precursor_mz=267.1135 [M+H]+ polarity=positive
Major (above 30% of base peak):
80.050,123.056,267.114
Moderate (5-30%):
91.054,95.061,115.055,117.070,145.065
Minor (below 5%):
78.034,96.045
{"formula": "C16H14N2O2", "fragments": "123.056 C6H7N2O+; 95.061 C5H7N2+; 80.050 C5H6N+", "groups": "amide, benzene ring, pyridine, furan", "smiles": "O=C(NC(C)c1cc2ccccc2o1)c1ccncc1", "name": "N-[1-(1-benzofuran-2-yl)ethyl]pyridine-4-carboxamide", "instrument": "Bruker timsTOF Pro 2", "collision_energy": "stepped 20/40/60 eV", "ccs": "172.9"}
